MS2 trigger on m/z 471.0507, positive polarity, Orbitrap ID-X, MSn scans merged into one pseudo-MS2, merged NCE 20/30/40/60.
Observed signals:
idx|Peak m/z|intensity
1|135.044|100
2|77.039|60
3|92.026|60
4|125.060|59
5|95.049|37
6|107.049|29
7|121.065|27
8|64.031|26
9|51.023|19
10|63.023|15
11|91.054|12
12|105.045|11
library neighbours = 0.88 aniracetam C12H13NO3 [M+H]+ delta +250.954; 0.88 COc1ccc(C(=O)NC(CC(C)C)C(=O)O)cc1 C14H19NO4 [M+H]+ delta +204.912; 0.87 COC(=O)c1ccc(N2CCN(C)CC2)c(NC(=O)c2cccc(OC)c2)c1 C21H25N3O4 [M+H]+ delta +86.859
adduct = [M+H]+
neutral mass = 470.0429
formula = C22H18N2O4S3
fragments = 135.044 C8H7O2+, 121.065 C8H9O+, 107.049 C7H7O+, 95.049 C6H7O+, 92.026 C6H4O+, 77.039 C6H5+, 64.031 C5H4+, 63.023 C5H3+
groups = ketone, methoxy, nitrile, thioether, benzene ring
smiles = COc1cccc(C(=O)CSc2nsc(SCC(=O)c3cccc(OC)c3)c2C#N)c1
name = 3,5-bis{[2-(3-methoxyphenyl)-2-oxoethyl]sulfanyl}-4-isothiazolecarbonitrile
